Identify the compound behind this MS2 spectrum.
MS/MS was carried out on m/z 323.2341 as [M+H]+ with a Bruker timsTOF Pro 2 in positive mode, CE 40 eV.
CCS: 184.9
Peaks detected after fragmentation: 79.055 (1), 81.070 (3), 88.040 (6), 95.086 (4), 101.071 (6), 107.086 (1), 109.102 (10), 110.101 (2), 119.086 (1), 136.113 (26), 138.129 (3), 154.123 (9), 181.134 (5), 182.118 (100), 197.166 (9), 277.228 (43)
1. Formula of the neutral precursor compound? C18H30N2O3
2. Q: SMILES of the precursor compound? O=C(CN1C(C(=O)O)CC2CCCCC21)NC1CCCCCC1
